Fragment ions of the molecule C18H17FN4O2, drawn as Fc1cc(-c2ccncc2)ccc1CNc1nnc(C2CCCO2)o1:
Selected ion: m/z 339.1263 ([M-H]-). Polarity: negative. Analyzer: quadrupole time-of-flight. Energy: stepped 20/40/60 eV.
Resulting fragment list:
Ion m/z	Relative
102.034	6
126.033	6
152.050	71
153.055	100
172.056	31
172.061	8
194.078	4
222.064	74
222.072	99
224.083	7
225.074	5
226.078	72
227.091	4
233.081	4
339.124	10
Collision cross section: 191.4
